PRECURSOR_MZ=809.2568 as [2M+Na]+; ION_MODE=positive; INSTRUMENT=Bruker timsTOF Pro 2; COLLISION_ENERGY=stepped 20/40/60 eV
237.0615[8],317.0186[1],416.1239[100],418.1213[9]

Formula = C16H22F3N3O3S
Precursor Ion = C32H44F6N6NaO6S2+
